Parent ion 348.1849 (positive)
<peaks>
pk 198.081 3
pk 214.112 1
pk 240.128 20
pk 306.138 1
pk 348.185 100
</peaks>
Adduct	[M+H]+
Candidate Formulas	C15H27FN3O3P (+0.6 ppm), C17H25N5OS (-1.0 ppm), C11H24F3N5O4 (-1.2 ppm), C11H28Cl2FN7 (+2.6 ppm); 17 CHNOPSFCl formulas within 5 ppm
Formula	C17H25N5OS
Fragments	240.128 C10H18N5S+, 198.081 C7H12N5S+
Smiles	C(C)Nc1nc(NC(C)C)nc(SCCOc2ccc(C)cc2)n1
Instrument	Orbitrap ID-X
Collision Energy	20% (normalized)
